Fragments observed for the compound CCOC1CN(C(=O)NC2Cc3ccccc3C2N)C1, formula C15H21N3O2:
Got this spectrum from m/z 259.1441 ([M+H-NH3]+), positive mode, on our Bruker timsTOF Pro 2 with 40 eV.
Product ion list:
Tall: 82.0294,103.0549,115.0545,116.0638,128.0631,129.0718,130.0662,156.0806,158.0612
Medium: 116.0505,128.0489,128.0596,142.0661,146.0980,152.0634,154.0667,155.0743
